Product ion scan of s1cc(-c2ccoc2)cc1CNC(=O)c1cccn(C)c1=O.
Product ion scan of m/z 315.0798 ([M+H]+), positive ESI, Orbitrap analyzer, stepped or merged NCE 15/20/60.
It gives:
```text
91.0541  10
134.0184  20
135.0262  45
154.0498  4
163.0212  100
165.0659  5
```
